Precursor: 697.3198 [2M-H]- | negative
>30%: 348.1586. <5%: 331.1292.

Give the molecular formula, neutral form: C17H23N3O5
Elucidated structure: NC(=O)NCc1ccc(C(=O)N(CCC(=O)O)CC2CCCO2)cc1
Name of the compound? 3-(1-{4-[(carbamoylamino)methyl]phenyl}-N-[(oxolan-2-yl)methyl]formamido)propanoic acid
Which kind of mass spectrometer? Bruker timsTOF Pro 2
CE: 20 eV
Collision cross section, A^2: 254.9
